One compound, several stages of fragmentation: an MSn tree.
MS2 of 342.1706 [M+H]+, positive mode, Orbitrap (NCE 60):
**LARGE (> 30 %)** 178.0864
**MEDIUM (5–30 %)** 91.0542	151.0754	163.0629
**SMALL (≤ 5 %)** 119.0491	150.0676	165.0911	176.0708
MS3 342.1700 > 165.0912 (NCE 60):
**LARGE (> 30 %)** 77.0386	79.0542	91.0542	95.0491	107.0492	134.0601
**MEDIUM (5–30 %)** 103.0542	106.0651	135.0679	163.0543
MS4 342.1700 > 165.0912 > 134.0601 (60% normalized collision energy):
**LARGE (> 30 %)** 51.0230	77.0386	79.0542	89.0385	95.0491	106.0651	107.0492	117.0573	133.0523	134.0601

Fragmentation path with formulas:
C20H24NO4+ -(C10H11NO2)-> C10H13O2+
Q: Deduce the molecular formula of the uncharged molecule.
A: C20H23NO4
Q: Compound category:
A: Protoberberine alkaloids and derivatives
Q: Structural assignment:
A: COc1cc2c(cc1O)CCN1Cc3c(ccc(OC)c3OC)CC21
Q: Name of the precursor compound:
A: (+)-Corypalmine
